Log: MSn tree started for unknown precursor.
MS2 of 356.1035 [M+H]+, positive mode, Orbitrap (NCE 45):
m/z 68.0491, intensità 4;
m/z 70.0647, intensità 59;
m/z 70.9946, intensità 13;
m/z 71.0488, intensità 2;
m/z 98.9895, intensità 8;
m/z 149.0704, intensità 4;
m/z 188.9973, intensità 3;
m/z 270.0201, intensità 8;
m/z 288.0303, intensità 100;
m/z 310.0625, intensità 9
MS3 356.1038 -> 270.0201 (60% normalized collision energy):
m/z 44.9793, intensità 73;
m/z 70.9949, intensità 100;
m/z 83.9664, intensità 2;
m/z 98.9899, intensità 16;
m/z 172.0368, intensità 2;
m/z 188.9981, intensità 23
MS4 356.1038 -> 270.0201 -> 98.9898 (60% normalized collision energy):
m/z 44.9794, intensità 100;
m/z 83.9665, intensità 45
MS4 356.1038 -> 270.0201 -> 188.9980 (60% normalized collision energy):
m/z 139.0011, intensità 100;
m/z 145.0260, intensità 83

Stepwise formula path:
C16H17F3N3OS+ -(C4H10N2)-> C12H7F3NOS+
Q: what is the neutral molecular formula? C16H16F3N3OS
SMILES: Cc1sc(-c2ccc(C(F)(F)F)cc2)nc1C(=O)N1CCC(N)C1
